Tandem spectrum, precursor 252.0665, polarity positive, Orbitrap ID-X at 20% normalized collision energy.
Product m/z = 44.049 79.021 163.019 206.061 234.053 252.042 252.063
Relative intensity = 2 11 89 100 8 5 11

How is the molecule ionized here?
[M+H]+
Candidate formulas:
C9H15Cl2N3O (0.0 ppm), C10H12F3NOS (+0.2 ppm), C12H10FNO4 (-0.6 ppm), C6H11FN5O3P (+3.5 ppm); 11 CHNOPSFCl formulas within 5 ppm
Composition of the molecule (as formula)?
C12H10FNO4
Q: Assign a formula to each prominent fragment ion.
206.061 C11H9FNO2+, 163.019 C9H4FO2+
